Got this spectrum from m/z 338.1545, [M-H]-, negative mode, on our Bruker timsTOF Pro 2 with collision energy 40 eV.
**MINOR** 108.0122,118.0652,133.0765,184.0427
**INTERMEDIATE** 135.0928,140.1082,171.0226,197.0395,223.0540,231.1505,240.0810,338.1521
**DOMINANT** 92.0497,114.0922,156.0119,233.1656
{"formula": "C16H25N3O3S", "groups": "amide, aniline nitrogen, sulfonamide, benzene ring, piperazine", "smiles": "CCC(CC)C(=O)N1CCN(c2ccccc2S(N)(=O)=O)CC1"}
